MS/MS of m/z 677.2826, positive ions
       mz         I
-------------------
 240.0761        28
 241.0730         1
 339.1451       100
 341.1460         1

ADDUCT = [2M+H]+
NEUTRAL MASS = 338.1379
FORMULA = C18H18N4O3
FRAGMENTS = 339.1451 C18H19N4O3+; 240.0761 C13H10N3O2+
RDBE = 12
SMILES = CC(=O)NC(C)(C)c1noc(-c2cccc(Oc3ccncc3)c2)n1
NAME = N-(2-{5-[3-(pyridin-4-yloxy)phenyl]-1,2,4-oxadiazol-3-yl}propan-2-yl)acetamide
INSTRUMENT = Bruker timsTOF Pro 2
COLLISION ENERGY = 40 eV
CCS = 277.8
